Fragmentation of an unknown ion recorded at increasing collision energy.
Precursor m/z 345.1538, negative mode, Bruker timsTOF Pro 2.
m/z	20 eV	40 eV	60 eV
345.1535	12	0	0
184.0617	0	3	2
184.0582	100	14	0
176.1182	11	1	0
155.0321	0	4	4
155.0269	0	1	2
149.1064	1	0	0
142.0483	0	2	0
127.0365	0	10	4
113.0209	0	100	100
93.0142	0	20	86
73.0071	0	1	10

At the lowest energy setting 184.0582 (C9H8F2NO-) is the base peak; at the highest, 113.0209 (C6H3F2-) is.
Identify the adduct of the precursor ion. [M-H]-. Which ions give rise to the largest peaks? 184.0582 C9H8F2NO-, 176.1182 C10H14N3-, 113.0209 C6H3F2-, 93.0142 C6H2F-, 73.0071 C6H-. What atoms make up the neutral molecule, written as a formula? C18H20F2N4O. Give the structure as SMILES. CCc1ncc2c(n1)CN(CC(=O)NCc1cc(F)cc(F)c1)CC2.
